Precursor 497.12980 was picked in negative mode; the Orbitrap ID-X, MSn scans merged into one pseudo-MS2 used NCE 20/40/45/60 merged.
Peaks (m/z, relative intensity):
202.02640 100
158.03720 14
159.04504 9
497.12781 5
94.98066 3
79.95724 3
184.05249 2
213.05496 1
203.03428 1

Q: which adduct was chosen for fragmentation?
[M-H]-
What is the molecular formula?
C22H26O13
Propose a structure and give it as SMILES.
O=C(O)c1cc(OC2OC(COC3OCC(O)C(O)C3O)C(O)C(O)C2O)c2ccccc2c1O
